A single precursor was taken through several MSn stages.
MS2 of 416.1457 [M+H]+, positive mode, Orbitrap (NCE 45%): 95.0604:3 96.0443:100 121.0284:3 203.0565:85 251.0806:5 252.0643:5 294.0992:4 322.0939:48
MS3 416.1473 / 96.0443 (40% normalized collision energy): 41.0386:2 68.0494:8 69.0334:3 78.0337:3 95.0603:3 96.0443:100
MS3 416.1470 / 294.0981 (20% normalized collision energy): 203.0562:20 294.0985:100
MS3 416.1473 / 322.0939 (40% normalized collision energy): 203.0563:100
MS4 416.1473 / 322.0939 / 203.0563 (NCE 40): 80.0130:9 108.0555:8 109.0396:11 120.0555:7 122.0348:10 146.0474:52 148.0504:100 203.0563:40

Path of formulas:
C21H18N7O3+, minus C6H6N2O gives C15H12N5O2+
C21H18N7O3+, minus C5H6N2 gives C16H12N5O3+, minus C7H5NO gives C9H7N4O2+
FORMULA	C21H17N7O3
SMILES	Cc1c(C(=O)Nc2cccc(C(=O)Nc3ccncc3)c2)cnn1-c1ccc(=O)[nH]n1
